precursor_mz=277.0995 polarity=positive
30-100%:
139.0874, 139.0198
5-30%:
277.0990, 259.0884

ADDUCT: [M+H]+
NEUTRAL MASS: 276.0910
FORMULA: C14H13FN2O3
FRAGMENTS: 259.0884 C14H12FN2O2+; 139.0198 C7H4FO2+
NEUTRAL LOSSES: H2O (water) to 259.0884
SMILES: COc1ncc(C)cc1NC(=O)c1ccc(O)cc1F
INSTRUMENT: Bruker timsTOF Pro 2
COLLISION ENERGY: 20 eV
